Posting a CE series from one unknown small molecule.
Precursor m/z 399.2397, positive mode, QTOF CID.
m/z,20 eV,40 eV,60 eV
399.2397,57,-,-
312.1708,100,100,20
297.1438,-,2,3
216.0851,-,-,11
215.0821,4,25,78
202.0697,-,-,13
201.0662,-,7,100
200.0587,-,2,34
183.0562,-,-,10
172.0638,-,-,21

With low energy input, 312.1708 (C18H22N3O2+) is the prominent product ion; with high energy input, 201.0662 (C11H9N2O2+) is.
1. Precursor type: [M+H]+
2. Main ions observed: 312.1708 C18H22N3O2+; 215.0821 C12H11N2O2+; 201.0662 C11H9N2O2+; 200.0587 C11H8N2O2+; 172.0638 C10H8N2O+
3. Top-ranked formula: C22H30N4O3
4. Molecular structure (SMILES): COc1ccccc1-n1ncc(C(=O)N2CCCCC2CN2CCOCC2)c1C
